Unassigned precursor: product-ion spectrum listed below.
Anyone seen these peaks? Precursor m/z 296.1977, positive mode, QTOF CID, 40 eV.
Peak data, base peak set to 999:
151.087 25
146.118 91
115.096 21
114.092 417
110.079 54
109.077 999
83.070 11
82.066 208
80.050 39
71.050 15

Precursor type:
[M+H]+
Based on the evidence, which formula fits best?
C15H25N3O3
Structure, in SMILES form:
COCC1CC(OC)CN1C(=O)CCc1cnn(C)c1C
